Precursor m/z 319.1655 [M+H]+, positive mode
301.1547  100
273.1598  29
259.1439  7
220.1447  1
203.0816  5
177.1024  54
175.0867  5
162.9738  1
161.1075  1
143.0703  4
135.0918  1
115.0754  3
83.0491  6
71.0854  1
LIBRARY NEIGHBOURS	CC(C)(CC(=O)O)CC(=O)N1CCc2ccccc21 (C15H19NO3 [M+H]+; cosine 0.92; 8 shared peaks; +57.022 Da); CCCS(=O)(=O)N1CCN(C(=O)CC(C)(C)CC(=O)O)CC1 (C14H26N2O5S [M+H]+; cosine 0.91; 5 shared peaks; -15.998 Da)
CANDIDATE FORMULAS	C17H22N2O4 (+0.8 ppm), C18H18N6 (-3.4 ppm), C16H27ClO4 (-4.9 ppm); 18 CHNOPSFCl formulas within 5 ppm
FORMULA	C17H22N2O4
FRAGMENTS	301.1547 C17H21N2O3+; 273.1598 C16H21N2O2+; 177.1024 C10H13N2O+
SMILES	CC(=O)N1CCc2cc(NC(=O)CC(C)(C)CC(=O)O)ccc21
NAME	5-[(1-acetyl-2,3-dihydro-1H-indol-5-yl)amino]-3,3-dimethyl-5-oxopentanoic acid
INSTRUMENT	Orbitrap ID-X
COLLISION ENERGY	NCE 30%
